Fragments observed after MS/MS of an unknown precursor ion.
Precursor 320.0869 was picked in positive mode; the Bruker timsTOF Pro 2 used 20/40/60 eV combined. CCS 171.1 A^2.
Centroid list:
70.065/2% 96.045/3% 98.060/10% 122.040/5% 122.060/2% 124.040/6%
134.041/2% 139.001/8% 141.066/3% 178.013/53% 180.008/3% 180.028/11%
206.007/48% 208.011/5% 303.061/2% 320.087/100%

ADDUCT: [M+H]+
FORMULA: C15H14FN3O2S
SMILES: NC(=O)C1CCN(C(=O)c2cnc(-c3ccccc3F)s2)C1
NAME: 1-[2-(2-fluorophenyl)-1,3-thiazole-5-carbonyl]pyrrolidine-3-carboxamide
